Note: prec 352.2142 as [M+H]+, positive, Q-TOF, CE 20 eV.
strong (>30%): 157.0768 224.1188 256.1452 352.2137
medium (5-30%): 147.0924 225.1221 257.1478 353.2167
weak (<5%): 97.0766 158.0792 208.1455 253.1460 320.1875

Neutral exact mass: 351.2059
Candidate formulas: C20H25N5O (+2.9 ppm), C12H29N7O3S (+4.7 ppm), C17H35ClNO2P (-7.0 ppm); 23 CHNOPSFCl formulas within 10 ppm
Give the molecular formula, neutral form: C20H25N5O
Functional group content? methoxy; tertiary amine; benzene ring; pyrrolidine; imidazole
Q: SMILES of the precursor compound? COC1CC(c2nc(C)c(C)[nH]2)N(Cc2nccn2-c2ccccc2)C1
